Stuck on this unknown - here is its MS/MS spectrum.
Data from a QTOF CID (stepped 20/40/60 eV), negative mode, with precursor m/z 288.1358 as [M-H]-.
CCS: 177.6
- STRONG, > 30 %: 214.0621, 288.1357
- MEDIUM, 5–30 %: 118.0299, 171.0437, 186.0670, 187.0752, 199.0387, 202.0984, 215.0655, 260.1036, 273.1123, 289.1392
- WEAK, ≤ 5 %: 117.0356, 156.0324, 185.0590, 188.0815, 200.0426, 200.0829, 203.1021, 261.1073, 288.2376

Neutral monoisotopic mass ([M-H]-): 288.1358 + 1.0073 = 289.1431 Da
Neutral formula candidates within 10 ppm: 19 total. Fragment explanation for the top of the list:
C15H19N3O3 +1.5 ppm, 84%
C11H23F3NO2P +4.2 ppm, 83%
C8H16FN9O2 +6.8 ppm, 82%
Best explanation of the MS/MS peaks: C15H19N3O3 (+1.5 ppm, RDBE 8).
Top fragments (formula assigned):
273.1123 C14H15N3O3-, loss of a methyl radical (CH3)
260.1036 C13H14N3O3-, loss of ethylene (C2H4)
214.0621 C11H8N3O2-, loss of C4H10O
202.0984 C11H12N3O-, loss of C4H6O2
186.0670 C10H8N3O-, loss of C5H10O2
The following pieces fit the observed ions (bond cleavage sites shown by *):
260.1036 *OCC(=O)Nc1cc(-c2cccc(OC)c2)nn1C
202.0984 *Nc1cc(-c2cccc(OC)c2)nn1C
Confirmed: CCOCC(=O)Nc1cc(-c2cccc(OC)c2)nn1C (C15H19N3O3).
